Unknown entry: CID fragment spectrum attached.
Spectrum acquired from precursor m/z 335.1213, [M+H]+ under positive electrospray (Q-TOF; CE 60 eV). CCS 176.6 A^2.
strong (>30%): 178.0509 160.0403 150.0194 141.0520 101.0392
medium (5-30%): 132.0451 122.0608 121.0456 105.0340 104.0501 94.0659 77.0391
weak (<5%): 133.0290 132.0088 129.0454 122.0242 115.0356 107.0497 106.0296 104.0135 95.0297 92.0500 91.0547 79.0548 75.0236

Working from [M+H]+: M = 335.1213 - 1.0073 = 334.1140 Da.
Of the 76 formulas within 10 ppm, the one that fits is C17H16F2N2O3 (+3.4 ppm, RDBE 10).
Interpreting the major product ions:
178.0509 C9H8NO3+, loss of C8H9F2N
150.0194 C7H4NO3+, loss of C10H13F2N
141.0520 C8H7F2+, loss of C9H10N2O3
105.0340 C7H5O+, loss of C10H12F2N2O2
95.0297 C6H4F+, loss of C11H13FN2O3
91.0547 C7H7+, loss of C10H10F2N2O3; benzyl/tropylium
77.0391 C6H5+, loss of C11H12F2N2O3; phenyl
It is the C17H16F2N2O3 compound drawn as Cc1cc(F)c(CNC(=O)c2coc3c2C(=O)NCCC3)c(F)c1.
